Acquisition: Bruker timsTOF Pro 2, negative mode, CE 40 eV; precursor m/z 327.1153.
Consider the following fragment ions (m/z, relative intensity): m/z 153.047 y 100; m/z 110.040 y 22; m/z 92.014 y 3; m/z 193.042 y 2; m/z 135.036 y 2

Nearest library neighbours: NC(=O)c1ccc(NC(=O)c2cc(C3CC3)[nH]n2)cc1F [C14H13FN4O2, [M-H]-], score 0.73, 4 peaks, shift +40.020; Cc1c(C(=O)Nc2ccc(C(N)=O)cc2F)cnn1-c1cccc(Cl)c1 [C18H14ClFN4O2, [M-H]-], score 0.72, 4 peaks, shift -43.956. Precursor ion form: [M-H]-. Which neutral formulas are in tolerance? C18H17FN2O3 (+0.8 ppm), C12H18FN6O2P (+3.9 ppm), C8H18F2N8O2S (-4.8 ppm), C18H20N2O2S (-6.0 ppm), C18H17F5 (-7.5 ppm); 59 CHNOPSFCl formulas within 10 ppm. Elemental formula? C18H17FN2O3. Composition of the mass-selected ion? C18H16FN2O3-. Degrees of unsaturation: 11. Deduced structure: NC(=O)c1ccc(NC(=O)CC2OCCc3ccccc32)cc1F.
